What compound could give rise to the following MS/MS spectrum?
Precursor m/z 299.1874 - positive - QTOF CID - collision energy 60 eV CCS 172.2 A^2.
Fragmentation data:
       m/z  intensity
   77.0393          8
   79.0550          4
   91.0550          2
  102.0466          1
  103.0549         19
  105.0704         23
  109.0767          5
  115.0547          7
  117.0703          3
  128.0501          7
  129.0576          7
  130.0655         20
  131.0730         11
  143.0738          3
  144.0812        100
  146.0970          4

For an [M+H]+ ion, the uncharged species has mass 299.1874 - 1.0073 = 298.1801 Da.
Considering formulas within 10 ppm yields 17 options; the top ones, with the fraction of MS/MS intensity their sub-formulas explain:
C14H23FN4O2 -1.3 ppm, 41%
C17H22N4O +2.6 ppm, 100%
C10H19FN10 +7.7 ppm, 97%
Fragment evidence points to C17H22N4O; deviation +2.6 ppm, 9 rings plus double bonds.
Identify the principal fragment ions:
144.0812 C10H10N+, loss of C7H13N3O
131.0730 C9H9N+, loss of C8H14N3O
130.0655 C9H8N+, loss of C8H15N3O
129.0576 C9H7N+, loss of C8H16N3O
105.0704 C8H9+, loss of C9H14N4O
103.0549 C8H7+, loss of C9H16N4O
77.0393 C6H5+, loss of C11H18N4O; phenyl
Pieces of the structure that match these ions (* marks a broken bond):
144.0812 *C1CN(C)Cc2ccccc21
131.0730 *C1CN(*)Cc2ccccc21
130.0655 *C1CN(*)Cc2ccccc21
129.0576 *C1CN(*)Cc2ccccc21
Annotation: Cc1n[nH]c(C)c1CC(=O)NC1CN(C)Cc2ccccc21, C17H22N4O
